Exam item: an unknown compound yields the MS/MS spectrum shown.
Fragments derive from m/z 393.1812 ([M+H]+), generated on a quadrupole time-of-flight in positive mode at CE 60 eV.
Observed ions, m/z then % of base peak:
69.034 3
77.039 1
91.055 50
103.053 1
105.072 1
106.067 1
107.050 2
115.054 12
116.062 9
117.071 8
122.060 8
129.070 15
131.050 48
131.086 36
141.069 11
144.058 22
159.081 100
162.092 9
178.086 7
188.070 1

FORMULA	C23H24N2O4
SMILES	C(Oc1ccc(N2CCCC2=O)cc1)C(=O)NC(C)c1oc2ccccc2c1C
NAME	N-[(1S)-1-(3-methyl-1-benzofuran-2-yl)ethyl]-2-[4-(2-oxopyrrolidin-1-yl)phenoxy]acetamide
